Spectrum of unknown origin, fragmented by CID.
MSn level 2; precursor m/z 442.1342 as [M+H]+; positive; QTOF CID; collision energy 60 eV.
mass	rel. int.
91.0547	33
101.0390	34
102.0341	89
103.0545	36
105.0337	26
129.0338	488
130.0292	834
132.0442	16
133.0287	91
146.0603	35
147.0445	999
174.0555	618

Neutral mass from [M+H]+: 442.1342 - 1.0073 = 441.1269 Da.
Taking C24H19N5O2S from the 245 candidates at 10 ppm (+2.2 ppm error, RDBE 18).
Annotated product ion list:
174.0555 C10H8NO2+, loss of C14H12N4S
146.0603 C9H8NO+, loss of C15H12N4OS
133.0287 C8H5O2+, loss of C16H15N5S
130.0292 C8H4NO+, loss of C16H16N4OS
129.0338 C9H5O+, loss of C15H15N5OS
102.0341 C7H4N+, loss of C17H16N4O2S
91.0547 C7H7+, loss of C17H13N5O2S
Substructures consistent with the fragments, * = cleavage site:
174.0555 *CCN1C(=O)c2ccccc2C1=O
133.0287 *C(=O)c1ccccc1C(*)=O
91.0547 *c1ccccc1C
Result: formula C24H19N5O2S, SMILES Cc1ccccc1-n1c(SCCN2C(=O)c3ccccc3C2=O)nnc1-c1cccnc1
